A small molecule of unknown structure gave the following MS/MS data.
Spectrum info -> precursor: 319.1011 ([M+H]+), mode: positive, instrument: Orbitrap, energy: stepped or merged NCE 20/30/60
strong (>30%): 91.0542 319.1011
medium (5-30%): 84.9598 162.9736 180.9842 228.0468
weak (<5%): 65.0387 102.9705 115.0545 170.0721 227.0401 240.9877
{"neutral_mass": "318.0939", "precursor_ion": "C18H15N4S+", "fragments": "228.0468 C11H8N4S+, 227.0401 C11H7N4S+, 91.0542 C7H7+", "neutral_losses": "C7H8 (toluene) to 227.0401", "diagnostic_ions": "91.0542 = benzyl/tropylium", "formula": "C18H14N4S", "rdbe": "14", "groups": "thioether, benzene ring", "smiles": "c1ccc(CSc2nnc3ccc(-c4ccccc4)nn23)cc1"}
